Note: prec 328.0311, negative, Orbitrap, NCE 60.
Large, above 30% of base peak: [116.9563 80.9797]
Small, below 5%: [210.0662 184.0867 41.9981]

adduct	[M-H]-
neutral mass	329.0390
candidate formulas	C12H2F3N9 (-0.5 ppm), C16H12ClN3OS (-1.8 ppm), C10H14Cl2F5NO (+3.4 ppm); 45 CHNOPSFCl formulas within 5 ppm
formula	C16H12ClN3OS
smiles	Cc1ccc(-c2ncc(NC(=O)c3ccc(Cl)s3)cn2)cc1
name	5-chloro-N-[2-(4-methylphenyl)pyrimidin-5-yl]thiophene-2-carboxamide
